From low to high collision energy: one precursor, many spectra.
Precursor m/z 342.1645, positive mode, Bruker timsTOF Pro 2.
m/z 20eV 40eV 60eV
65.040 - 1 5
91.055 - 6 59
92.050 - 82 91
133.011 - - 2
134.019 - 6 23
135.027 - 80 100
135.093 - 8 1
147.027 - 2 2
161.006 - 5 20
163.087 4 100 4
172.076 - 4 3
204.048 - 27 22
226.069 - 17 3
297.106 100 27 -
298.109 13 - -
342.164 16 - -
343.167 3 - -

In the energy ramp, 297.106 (C17H17N2OS+) starts as the base peak and 135.027 (C8H7S+) ends as it.
Adduct: [M+H]+
Fragments: 297.106 C17H17N2OS+, 204.048 C11H10NOS+, 163.087 C9H11N2O+, 161.006 C9H5OS+, 135.027 C8H7S+, 134.019 C8H6S+, 92.050 C6H6N+, 91.055 C7H7+
Formula: C19H23N3OS
Smiles: CN(C)CCN(Cc1ccncc1)C(=O)C1CSc2ccccc21
